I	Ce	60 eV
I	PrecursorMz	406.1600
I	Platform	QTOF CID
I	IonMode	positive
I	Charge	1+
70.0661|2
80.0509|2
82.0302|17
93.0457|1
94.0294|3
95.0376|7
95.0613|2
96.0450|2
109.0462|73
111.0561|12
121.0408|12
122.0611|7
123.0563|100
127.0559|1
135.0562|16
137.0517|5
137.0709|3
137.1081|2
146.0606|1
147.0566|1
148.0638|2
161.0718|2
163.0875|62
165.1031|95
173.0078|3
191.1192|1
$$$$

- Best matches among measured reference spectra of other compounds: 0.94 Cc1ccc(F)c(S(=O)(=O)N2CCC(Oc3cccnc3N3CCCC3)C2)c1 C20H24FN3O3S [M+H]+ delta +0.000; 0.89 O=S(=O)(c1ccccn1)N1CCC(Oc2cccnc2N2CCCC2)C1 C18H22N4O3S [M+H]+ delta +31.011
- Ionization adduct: [M+H]+
- Monoisotopic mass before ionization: 405.1522
- Formulas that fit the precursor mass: C20H24FN3O3S (+1.2 ppm), C17H23ClF3N5O (-3.9 ppm), C16H25F5NO3P (+8.6 ppm); 136 CHNOPSFCl formulas within 10 ppm
- Give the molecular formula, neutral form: C20H24FN3O3S
- Which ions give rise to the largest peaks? 137.0709 C7H9N2O+, 109.0462 C7H6F+
- Molecular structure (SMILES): c1(C)ccc(S(=O)(=O)N2CCC(Oc3cccnc3N3CCCC3)C2)cc1F
